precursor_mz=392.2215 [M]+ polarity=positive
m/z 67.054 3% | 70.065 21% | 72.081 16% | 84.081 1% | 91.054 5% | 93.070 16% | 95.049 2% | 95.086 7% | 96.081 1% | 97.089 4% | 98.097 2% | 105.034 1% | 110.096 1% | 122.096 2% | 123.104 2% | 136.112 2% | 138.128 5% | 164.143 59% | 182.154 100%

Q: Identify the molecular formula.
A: C25H30NO3+
Q: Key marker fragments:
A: 70.065 = pyrrolinium (proline/pyrrolidine immonium)
Q: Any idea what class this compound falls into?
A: Benzenoids > Benzene and substituted derivatives > Diphenylmethanes
Q: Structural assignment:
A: O=C(OC1CC2CCC(C1)[N+]21CCCC1)C(O)(c1ccccc1)c1ccccc1
Q: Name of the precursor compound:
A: Trospium
Q: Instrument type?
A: Orbitrap ID-X
Q: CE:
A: 60% (normalized)
